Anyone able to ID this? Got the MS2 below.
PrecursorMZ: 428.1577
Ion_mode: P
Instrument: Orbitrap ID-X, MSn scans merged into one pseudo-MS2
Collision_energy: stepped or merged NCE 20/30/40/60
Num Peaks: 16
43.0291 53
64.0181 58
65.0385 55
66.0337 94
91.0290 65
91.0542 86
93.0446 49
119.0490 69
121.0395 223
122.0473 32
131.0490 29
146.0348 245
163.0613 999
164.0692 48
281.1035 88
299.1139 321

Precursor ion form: [M+H]+. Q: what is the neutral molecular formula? C20H21N5O6. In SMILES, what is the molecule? NC1=NC(=O)C2C(CCc3ccc(C(=O)NC(CCC(=O)O)C(=O)O)cc3)=CN=C2N1. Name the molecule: Pemetrexed (disodium hemipenta.
